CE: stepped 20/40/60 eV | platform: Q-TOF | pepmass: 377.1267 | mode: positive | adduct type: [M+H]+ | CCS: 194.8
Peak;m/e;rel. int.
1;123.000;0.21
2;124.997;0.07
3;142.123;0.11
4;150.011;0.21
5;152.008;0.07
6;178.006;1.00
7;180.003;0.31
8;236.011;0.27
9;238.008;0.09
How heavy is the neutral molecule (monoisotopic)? 376.1190
Precursor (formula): C19H22ClN2O4+
What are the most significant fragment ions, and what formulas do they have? 236.011 C11H7ClNO3+; 178.006 C9H5ClNO+; 150.011 C8H5ClN+
Give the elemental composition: C19H21ClN2O4
How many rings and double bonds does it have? 10
Which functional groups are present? ester, amide, benzene ring, indole, morpholine, aryl chloride
What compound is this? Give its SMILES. O=C(OCC(=O)N1CCOC2CCCCC21)c1cc2cc(Cl)ccc2[nH]1
